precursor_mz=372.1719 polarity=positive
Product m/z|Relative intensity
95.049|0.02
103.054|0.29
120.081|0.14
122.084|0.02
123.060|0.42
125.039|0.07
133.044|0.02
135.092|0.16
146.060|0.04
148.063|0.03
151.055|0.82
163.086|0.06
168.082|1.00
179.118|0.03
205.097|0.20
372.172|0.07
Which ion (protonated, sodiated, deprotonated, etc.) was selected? [M+H]+. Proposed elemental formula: C20H22FN3O3. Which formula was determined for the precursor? C20H23FN3O3+. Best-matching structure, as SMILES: CC(=O)Nc1c(C)cc(NC(=O)NC2COc3ccc(F)cc3C2)cc1C. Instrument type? Orbitrap ID-X. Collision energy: NCE 20/30/60 merged.
